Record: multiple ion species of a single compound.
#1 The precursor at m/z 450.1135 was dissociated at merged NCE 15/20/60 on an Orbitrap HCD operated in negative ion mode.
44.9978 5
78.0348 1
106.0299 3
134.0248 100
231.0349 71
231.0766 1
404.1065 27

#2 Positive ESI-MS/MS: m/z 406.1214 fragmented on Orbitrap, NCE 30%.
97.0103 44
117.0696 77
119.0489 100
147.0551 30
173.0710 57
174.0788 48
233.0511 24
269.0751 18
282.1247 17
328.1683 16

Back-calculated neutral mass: 405.1153 from 450.1135 as [M+HCOO]-; 405.1141 from 406.1214 as [M+H]+.
1. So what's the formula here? C22H19N3O3S
2. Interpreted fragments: from the [M+H]+ precursor, 174.0788 C10H10N2O+, 173.0710 C10H9N2O+, 147.0551 C8H7N2O+, 119.0489 C8H7O+, 97.0103 C5H5S+
3. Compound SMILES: Cc1ccccc1-c1nnc(COc2ccc(NC(=O)Cc3cccs3)cc2)o1
4. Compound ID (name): N-(4-{[5-(2-METHYLPHENYL)-1,3,4-OXADIAZOL-2-YL]METHOXY}PHENYL)-2-(THIOPHEN-2-YL)ACETAMIDE
